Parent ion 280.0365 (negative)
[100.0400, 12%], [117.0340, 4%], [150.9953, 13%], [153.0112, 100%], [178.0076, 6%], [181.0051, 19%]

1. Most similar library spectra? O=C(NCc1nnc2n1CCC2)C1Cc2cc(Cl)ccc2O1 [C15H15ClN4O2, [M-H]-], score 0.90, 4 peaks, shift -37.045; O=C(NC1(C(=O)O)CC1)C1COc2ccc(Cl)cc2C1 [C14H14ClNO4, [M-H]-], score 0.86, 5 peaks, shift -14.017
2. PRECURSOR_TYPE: [M-H]-
3. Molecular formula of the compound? C13H12ClNO4
4. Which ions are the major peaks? 181.0051 C9H6ClO2-; 153.0112 C8H6ClO-; 150.9953 C8H4ClO-
5. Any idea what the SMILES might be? O=C(NC1(C(=O)O)CC1)C1Cc2cc(Cl)ccc2O1
6. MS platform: Bruker timsTOF Pro 2
7. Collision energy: 40 eV
8. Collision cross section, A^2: 231.3
